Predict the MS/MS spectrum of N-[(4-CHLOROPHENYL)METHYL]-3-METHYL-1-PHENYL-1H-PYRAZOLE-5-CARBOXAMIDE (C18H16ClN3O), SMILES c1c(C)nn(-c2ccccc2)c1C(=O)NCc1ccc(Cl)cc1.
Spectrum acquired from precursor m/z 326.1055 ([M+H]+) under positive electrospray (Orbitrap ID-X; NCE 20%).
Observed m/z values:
125.0146 24 | 159.0911 4 | 185.0705 4 | 326.1053 100
